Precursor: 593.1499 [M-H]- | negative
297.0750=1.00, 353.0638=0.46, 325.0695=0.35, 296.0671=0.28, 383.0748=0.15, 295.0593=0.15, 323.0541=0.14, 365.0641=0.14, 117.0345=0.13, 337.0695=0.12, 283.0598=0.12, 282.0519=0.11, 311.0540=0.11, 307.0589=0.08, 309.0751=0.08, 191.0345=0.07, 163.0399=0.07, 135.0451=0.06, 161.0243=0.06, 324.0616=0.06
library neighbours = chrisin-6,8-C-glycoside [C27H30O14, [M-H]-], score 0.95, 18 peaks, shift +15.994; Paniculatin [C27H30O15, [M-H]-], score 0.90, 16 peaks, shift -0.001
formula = C27H30O15
np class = Shikimates and Phenylpropanoids > Flavonoids
name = Vicenin 2
smiles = O=c1cc(-c2ccc(O)cc2)oc2c(C3OC(CO)C(O)C(O)C3O)c(O)c(C3OC(CO)C(O)C(O)C3O)c(O)c12
reported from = Passiflora incarnata, Citrus reticulata, Citrus deliciosa and 82 more
instrument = Orbitrap ID-X
collision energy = NCE 60
